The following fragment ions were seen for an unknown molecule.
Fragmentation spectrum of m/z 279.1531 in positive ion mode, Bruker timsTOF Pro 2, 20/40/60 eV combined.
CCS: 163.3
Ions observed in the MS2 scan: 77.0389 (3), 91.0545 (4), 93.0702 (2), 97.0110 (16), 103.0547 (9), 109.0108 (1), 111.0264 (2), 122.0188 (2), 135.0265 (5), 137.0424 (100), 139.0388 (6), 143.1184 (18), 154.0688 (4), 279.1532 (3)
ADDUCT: [M+H]+
FORMULA: C15H22N2OS
SMILES: C1CCC1(CC)NC(=O)NC1CCCc2sccc21
